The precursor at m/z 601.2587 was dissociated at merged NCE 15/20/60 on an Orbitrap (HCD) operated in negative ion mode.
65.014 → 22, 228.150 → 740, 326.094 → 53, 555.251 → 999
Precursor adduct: [M+HCOO]-
So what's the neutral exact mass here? 556.2598
Composition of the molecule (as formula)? C31H33FN6O3
Compound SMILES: Cc1ccc(-n2nc(C(C)(C)C)cc2NC(=O)NCc2cc(F)ccc2Oc2ccc3c(cnn3CCO)c2)cc1
Molecule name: Pexmetinib
